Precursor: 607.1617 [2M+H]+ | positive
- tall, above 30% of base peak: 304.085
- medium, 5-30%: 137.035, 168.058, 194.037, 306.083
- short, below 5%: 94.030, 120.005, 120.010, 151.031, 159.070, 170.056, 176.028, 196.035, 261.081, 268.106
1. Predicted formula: C15H14ClN3O2
2. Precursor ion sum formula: C30H29Cl2N6O4+
3. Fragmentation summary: 304.085 C15H15ClN3O2+, 194.037 C10H9ClNO+, 168.058 C9H11ClN+
4. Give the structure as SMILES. NC(=O)c1c[nH]c(C(=O)N2CCc3c(Cl)cccc3C2)c1
5. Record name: 5-(5-chloro-1,2,3,4-tetrahydroisoquinoline-2-carbonyl)-1H-pyrrole-3-carboxamide
6. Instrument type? Bruker timsTOF Pro 2
7. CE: stepped 20/40/60 eV
8. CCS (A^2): 226.5
